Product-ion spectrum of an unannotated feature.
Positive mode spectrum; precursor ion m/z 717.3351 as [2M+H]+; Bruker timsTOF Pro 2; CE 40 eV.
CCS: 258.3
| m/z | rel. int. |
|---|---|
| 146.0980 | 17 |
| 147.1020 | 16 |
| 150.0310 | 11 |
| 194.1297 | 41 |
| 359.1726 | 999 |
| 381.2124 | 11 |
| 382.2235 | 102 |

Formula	C18H22N4O4
Smiles	Cn1c(CC2CCCCC2NC(=O)c2cccc3c2OCO3)n[nH]c1=O
